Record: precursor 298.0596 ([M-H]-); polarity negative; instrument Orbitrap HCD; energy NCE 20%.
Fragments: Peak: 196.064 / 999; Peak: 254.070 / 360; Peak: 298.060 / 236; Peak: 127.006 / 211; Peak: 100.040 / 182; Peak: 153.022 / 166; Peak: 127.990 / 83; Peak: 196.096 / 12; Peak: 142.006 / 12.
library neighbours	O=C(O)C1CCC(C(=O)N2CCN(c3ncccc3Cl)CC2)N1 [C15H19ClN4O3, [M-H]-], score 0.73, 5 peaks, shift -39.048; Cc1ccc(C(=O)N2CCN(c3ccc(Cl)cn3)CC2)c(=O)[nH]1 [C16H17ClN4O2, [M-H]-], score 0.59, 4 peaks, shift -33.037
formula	C12H14ClN3O4
precursor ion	C12H13ClN3O4-
fragments	254.070 C11H13ClN3O2-, 196.064 C9H11ClN3-, 153.022 C7H6ClN2-, 127.990 C5H3ClNO-, 127.006 C5H4ClN2-, 100.040 C4H6NO2-
smiles	O=C(O)c1cnc(N2CCN(C(=O)CO)CC2)c(Cl)c1
